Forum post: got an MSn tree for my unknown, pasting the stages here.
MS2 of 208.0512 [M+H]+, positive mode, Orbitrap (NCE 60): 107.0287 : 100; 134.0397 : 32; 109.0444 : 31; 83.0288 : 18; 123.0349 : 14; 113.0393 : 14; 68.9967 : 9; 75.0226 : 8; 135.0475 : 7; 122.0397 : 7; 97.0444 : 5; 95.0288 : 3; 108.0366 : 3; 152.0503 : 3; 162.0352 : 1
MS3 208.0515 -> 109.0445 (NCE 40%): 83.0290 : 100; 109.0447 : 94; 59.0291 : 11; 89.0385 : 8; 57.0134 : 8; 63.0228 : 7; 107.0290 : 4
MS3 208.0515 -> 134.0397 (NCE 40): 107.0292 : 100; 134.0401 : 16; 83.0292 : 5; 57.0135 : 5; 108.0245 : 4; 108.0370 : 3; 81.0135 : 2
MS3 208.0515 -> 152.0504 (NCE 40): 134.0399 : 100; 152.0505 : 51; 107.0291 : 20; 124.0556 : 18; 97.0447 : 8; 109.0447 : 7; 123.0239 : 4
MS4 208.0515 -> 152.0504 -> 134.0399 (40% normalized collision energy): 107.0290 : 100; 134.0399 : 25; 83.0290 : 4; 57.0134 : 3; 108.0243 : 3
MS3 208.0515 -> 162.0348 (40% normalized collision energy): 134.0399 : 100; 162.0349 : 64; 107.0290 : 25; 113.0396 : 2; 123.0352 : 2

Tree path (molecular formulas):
C9H7FN3O2+ -(CN2O)-> C8H7FNO+ -(H2O)-> C8H5FN+
C9H7FN3O2+ -(H2N2O)-> C9H5FNO+
Write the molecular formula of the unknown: C9H6FN3O2. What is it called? 1-(4-fluorophenyl)-1H-1,2,3-triazole-4-carboxylic acid. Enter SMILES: c1cc(F)ccc1-n1cc(C(=O)O)nn1.
